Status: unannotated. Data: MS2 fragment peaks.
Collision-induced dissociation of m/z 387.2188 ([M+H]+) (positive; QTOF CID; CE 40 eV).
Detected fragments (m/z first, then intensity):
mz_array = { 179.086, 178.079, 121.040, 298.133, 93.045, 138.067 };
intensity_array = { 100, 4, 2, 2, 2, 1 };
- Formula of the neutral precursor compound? C24H26N4O
- Suggested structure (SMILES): Cc1cnc(C(=O)NCc2ccccc2-c2ccc(CN3CCCC3)cc2)cn1
- Identity: 5-methyl-N-({4'-[(pyrrolidin-1-yl)methyl]-[1,1'-biphenyl]-2-yl}methyl)pyrazine-2-carboxamide
